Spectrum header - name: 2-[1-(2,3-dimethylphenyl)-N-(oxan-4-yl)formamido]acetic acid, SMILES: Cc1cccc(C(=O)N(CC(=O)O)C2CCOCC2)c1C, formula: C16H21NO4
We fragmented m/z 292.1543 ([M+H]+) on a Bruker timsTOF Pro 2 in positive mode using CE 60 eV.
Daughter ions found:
105.070 <100%>; 77.039 <56%>; 79.054 <44%>; 103.055 <30%>; 133.066 <14%>
CCS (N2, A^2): 165.2
